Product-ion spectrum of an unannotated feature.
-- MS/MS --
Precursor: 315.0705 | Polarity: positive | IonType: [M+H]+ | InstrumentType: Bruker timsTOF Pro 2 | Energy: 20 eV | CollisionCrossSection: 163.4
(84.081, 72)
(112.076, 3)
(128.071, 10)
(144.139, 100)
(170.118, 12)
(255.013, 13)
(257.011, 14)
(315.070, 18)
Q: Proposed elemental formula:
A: C13H19BrN2O2
Q: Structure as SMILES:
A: CCCOC1CCCN(C(=O)c2cc(Br)c[nH]2)C1
